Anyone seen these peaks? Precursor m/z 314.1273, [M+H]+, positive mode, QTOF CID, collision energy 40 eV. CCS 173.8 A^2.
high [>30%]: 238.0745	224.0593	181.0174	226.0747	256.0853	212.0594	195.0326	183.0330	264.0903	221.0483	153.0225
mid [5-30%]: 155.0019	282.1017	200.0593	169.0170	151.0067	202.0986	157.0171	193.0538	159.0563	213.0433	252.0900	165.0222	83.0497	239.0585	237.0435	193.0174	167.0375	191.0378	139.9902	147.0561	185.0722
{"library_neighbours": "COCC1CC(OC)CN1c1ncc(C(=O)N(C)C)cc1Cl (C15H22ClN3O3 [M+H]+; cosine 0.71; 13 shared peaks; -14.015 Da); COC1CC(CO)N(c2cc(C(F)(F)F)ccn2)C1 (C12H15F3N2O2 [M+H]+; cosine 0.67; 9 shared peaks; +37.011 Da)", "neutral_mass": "313.1193", "formula": "C14H20ClN3O3", "fragments": "256.0853 C11H15ClN3O2+, 238.0745 C11H13ClN3O+, 226.0747 C10H13ClN3O+, 224.0593 C10H11ClN3O+, 181.0174 C8H6ClN2O+", "smiles": "COC1CC(CO)N(c2ncc(C(=O)N(C)C)cc2Cl)C1"}
